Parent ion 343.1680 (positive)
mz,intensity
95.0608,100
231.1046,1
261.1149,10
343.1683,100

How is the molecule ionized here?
[M+H]+
Candidate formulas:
C17H19FN6O (+0.8 ppm), C11H24ClFN6O3 (+7.2 ppm), C10H24FN6O4P (+7.8 ppm); 56 CHNOPSFCl formulas within 10 ppm
MolecularFormula:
C17H19FN6O
Peak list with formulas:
261.1149 C13H14FN4O+; 95.0608 C5H7N2+
What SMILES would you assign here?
Cn1ccnc1CN1CC(F)CC1CNC(=O)c1ccc(C#N)cn1
Instrument:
Bruker timsTOF Pro 2
Which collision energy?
20 eV
CCS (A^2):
181.5
